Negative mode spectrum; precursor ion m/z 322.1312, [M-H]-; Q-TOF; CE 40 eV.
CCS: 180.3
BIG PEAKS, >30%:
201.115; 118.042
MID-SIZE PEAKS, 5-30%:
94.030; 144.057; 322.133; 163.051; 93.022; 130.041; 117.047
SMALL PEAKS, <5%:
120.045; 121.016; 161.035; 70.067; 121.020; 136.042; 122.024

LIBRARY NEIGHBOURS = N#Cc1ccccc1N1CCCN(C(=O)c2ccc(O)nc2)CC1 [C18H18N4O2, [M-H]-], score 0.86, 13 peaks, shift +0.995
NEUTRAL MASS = 323.1382
FORMULA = C17H17N5O2
FRAGMENTS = 201.115 C11H13N4-, 163.051 C8H7N2O2-, 144.057 C8H6N3-, 118.042 C6H4N3-, 94.030 C5H4NO-
SMILES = c1ccnc(N2CCCN(C(=O)c3ccc(O)nc3)CC2)c1C#N
NAME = 2-[4-(6-hydroxypyridine-3-carbonyl)-1,4-diazepan-1-yl]pyridine-3-carbonitrile
